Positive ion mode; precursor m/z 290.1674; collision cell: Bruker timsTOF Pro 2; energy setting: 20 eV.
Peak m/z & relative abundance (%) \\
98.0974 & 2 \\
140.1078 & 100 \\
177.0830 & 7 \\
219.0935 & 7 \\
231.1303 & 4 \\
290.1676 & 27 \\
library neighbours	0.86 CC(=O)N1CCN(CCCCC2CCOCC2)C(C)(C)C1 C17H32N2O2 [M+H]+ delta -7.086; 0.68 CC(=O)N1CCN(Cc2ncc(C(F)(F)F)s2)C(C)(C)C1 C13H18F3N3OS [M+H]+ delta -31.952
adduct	[M+H]+
formula	C16H20FN3O
fragments	231.1303 C14H16FN2+; 219.0935 C12H12FN2O+; 177.0830 C10H10FN2+; 140.1078 C8H14NO+
smiles	CC(=O)N1CCN(Cc2ccc(F)cc2C#N)C(C)(C)C1
